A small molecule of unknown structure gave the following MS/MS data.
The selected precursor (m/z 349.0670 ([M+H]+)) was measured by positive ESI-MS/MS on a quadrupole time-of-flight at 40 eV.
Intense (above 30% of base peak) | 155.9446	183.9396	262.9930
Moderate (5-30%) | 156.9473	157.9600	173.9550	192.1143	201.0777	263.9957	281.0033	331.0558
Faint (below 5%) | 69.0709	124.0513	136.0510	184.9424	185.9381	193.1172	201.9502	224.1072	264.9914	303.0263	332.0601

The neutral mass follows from [M+H]+ as 349.0670 - 1.0073 = 348.0597 Da.
Allowing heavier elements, C15H17BrN4O fits at +3.3 ppm (RDBE 9).
With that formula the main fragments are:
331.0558 C15H16BrN4+, loss of water (H2O)
262.9930 C10H8BrN4+, loss of C5H10O
201.0777 C10H9N4O+, loss of C5H9Br
192.1143 C10H14N3O+, loss of C5H4BrN
183.9396 C6H3BrNO+, loss of C9H15N3
157.9600 C5H5BrN+, loss of C10H13N3O
155.9446 C5H3BrN+, loss of C10H15N3O
Substructure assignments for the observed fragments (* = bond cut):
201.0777 *c1cccnc1C(=O)Nc1cc(C)n(*)n1
192.1143 *C(=O)Nc1cc(C)n(C(C)C2CC2)n1
183.9396 *C(=O)c1ncccc1Br
157.9600 *c1ncccc1Br
Answer: C15H17BrN4O, Cc1cc(NC(=O)c2ncccc2Br)nn1C(C)C1CC1
The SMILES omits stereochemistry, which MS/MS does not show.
